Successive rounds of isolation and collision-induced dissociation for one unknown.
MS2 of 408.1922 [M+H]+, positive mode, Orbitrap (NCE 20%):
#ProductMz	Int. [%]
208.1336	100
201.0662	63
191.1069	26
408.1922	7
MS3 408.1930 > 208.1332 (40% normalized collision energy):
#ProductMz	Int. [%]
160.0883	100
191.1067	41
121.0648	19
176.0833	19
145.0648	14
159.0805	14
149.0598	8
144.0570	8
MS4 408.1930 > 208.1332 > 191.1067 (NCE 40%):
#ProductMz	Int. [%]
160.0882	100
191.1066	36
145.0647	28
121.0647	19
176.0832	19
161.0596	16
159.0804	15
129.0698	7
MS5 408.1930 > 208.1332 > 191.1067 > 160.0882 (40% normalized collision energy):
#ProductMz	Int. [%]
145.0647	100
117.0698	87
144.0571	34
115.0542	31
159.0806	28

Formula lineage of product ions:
C23H26N3O4+ -(C11H8N2O2)-> C12H18NO2+ -(H3N)-> C12H15O2+ -(CH3O)-> C11H12O+
{"formula": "C23H25N3O4", "smiles": "COc1ccc(C2CCCN2C(=O)CCc2nc(=O)c3ccccc3[nH]2)cc1OC"}
